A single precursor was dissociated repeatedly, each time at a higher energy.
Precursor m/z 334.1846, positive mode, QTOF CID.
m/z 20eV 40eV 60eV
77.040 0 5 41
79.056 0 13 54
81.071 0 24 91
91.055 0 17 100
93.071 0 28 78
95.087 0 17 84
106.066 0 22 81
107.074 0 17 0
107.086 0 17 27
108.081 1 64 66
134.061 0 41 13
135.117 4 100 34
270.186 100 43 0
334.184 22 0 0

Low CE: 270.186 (C18H24NO+) most intense. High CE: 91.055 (C7H7+) most intense.
1. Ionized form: [M+H]+
2. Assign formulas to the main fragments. 270.186 C18H24NO+; 135.117 C10H15+; 134.061 C8H8NO+; 108.081 C7H10N+; 107.086 C8H11+; 107.074 C7H9N+; 106.066 C7H8N+; 95.087 C7H11+
3. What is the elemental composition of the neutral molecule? C19H27NO2S
4. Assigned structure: C[S+]([O-])Cc1cccc(NC(=O)C2CCC3CCCCC3C2)c1
